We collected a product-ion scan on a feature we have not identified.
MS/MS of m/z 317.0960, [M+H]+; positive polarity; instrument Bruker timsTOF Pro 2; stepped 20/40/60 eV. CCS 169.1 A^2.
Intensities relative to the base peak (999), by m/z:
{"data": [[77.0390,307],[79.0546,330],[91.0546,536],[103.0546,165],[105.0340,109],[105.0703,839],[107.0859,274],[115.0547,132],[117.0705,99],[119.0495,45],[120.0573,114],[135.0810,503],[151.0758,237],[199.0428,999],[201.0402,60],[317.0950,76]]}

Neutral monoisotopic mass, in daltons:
316.0882
Which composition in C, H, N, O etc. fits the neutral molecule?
C16H16N2O3S
How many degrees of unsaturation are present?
10
Any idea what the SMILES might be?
COc1ccc(S(=O)(=O)n2cnc3ccccc32)c(C)c1C
